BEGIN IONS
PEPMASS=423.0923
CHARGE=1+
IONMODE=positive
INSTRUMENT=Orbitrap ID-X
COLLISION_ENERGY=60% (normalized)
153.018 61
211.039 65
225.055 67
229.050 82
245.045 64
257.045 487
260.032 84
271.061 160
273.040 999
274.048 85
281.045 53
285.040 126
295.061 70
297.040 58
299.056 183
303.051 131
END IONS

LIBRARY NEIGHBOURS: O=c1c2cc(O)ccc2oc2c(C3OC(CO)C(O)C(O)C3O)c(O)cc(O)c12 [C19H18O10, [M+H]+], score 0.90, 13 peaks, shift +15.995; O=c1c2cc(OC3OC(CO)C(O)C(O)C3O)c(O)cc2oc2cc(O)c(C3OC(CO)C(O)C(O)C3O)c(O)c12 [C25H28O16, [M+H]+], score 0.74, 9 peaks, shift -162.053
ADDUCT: [M+H]+
NEUTRAL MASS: 422.0849
FORMULA: C19H18O11
FRAGMENTS: 303.051 C15H11O7+; 299.056 C16H11O6+; 285.040 C15H9O6+; 274.048 C14H10O6+; 273.040 C14H9O6+; 271.061 C15H11O5+; 260.032 C13H8O6+; 257.045 C14H9O5+
CLASS: 1-benzopyrans
NP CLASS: Shikimates and Phenylpropanoids / Xanthones / Plant xanthones
SMILES: O=c1c2cc(O)c(O)cc2oc2cc(O)c(C3OC(CO)C(O)C(O)C3O)c(O)c12
NAME: Mangiferin
REPORTED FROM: Mangifera indica, Salacia reticulata, Hypericum sampsonii, Hypericum perforatum, among others
